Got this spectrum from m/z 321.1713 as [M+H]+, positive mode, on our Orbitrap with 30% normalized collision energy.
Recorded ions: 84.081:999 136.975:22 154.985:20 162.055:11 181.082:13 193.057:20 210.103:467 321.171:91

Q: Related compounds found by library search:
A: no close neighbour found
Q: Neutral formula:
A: C19H20N4O
Q: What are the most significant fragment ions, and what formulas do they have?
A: 210.103 C13H12N3+, 84.081 C5H10N+
Q: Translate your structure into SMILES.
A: N1(C)CCCC1C(=O)Nc1ccc(-c2nc3ccccc3[nH]2)cc1
